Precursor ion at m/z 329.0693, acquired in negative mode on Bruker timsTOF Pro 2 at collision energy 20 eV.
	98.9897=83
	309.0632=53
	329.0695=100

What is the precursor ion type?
[M-H]-
Which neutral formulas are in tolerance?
C13H13F3N4OS (+1.1 ppm), C14H18O7S (-2.3 ppm), C10H20ClFN4OS2 (+4.4 ppm), C13H19ClN4S2 (+7.9 ppm); 85 CHNOPSFCl formulas within 10 ppm
State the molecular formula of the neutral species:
C13H13F3N4OS
Neutral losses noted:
FH (hydrogen fluoride) to 309.0632
Substructures:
amide; thioether; benzene ring; trifluoromethyl
Structure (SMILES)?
CN(CC(F)(F)F)C(=O)c1ccc(CSc2nnc[nH]2)cc1
